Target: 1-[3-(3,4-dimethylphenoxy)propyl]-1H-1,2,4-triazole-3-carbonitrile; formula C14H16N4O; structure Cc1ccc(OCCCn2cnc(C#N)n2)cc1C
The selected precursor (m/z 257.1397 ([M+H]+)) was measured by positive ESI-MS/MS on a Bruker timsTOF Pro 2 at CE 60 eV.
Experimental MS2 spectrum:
30-100%: 77.0394 [C6H5+]; 91.0548 [C7H7+]; 105.0698 [C8H9+]
5-30%: 79.0543 [C6H7+]; 95.0358 [C3H3N4+]; 103.0555 [C8H7+]; 107.0489 [C7H7O+]; 115.0541 [C9H7+]; 133.0643
0-5%: 75.0235 [C6H3+]; 80.0484; 92.0633 [C7H8+]; 95.0495; 107.0349 [C4H3N4+]; 121.0637; 127.0560 [C10H7+]; 132.0561
